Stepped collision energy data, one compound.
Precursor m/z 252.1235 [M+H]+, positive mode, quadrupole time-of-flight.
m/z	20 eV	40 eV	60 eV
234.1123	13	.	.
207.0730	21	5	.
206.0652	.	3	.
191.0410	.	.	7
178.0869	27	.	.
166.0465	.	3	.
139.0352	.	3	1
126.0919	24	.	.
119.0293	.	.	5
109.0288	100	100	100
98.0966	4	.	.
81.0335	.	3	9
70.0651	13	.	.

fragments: 234.1123 C13H16NO3+, 178.0869 C10H12NO2+, 126.0919 C7H12NO+, 109.0288 C6H5O2+, 70.0651 C4H8N+
formula: C13H17NO4
smiles: Cc1ccoc1C(=O)N(CC(C)C(=O)O)C1CC1
